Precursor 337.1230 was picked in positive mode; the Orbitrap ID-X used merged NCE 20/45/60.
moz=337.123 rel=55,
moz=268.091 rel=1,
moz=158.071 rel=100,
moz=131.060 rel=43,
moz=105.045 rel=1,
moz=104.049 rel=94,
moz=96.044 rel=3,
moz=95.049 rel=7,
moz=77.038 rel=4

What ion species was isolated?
[M+H]+
State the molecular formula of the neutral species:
C17H16N6S
Top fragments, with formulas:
158.071 C9H8N3+; 104.049 C7H6N+; 77.038 C6H5+
Any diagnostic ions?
77.038 = phenyl
In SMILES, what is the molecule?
CCc1cc2c(NCc3ccc(-n4cncn4)cc3)ncnc2s1
